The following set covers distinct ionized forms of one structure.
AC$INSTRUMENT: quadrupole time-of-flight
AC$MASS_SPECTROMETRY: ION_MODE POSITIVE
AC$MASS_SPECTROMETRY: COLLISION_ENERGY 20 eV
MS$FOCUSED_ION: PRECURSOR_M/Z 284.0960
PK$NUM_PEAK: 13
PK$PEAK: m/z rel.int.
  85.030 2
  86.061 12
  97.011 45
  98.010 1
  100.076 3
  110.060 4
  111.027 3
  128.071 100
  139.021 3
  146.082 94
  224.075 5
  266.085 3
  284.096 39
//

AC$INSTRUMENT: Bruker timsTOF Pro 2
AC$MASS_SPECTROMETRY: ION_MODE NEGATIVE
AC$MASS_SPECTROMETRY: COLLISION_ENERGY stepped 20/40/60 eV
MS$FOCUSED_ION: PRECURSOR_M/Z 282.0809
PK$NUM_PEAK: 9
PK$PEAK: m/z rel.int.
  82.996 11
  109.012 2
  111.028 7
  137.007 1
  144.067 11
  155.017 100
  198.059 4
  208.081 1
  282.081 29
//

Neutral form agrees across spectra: 283.0887 from 284.0960 as [M+H]+; 283.0882 from 282.0809 as [M-H]-.
Suggest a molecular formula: C13H17NO4S
What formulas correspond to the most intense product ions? from the [M-H]- precursor, 198.059 C9H12NO2S-; 144.067 C6H10NO3-; 111.028 C6H7S-; 82.996 C4H3S-
Report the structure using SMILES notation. O=C(O)CC1CN(C(=O)CCc2cccs2)CCO1
Molecule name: 2-{4-[3-(thiophen-2-yl)propanoyl]morpholin-2-yl}acetic acid
